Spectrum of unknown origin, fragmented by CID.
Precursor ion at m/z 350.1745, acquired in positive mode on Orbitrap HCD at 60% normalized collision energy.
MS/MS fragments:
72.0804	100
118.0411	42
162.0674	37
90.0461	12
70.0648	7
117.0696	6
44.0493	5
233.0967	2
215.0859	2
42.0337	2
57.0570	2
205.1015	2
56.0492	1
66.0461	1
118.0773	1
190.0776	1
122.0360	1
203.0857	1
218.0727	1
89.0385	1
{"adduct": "[M+H]+", "neutral_mass": "349.1678", "formula": "C22H23NO3", "name": "2-(dimethylamino)ethyl 4-[(1-naphthyloxy)methyl]benzoate", "smiles": "CN(C)CCOC(=O)c1ccc(COc2cccc3ccccc23)cc1"}
